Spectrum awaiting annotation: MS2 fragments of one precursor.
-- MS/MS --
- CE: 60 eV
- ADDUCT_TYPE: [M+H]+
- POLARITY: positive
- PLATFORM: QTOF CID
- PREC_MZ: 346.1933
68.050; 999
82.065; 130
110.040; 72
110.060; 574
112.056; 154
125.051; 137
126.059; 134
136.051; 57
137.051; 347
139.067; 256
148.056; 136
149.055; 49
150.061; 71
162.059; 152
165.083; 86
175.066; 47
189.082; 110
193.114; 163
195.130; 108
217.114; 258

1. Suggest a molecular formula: C19H24FN3O2
2. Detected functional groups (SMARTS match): amide, aniline nitrogen, benzene ring, piperidine, aryl fluoride
3. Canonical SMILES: Cc1noc(C)c1CCC(=O)Nc1cc(F)ccc1N1CCCCC1
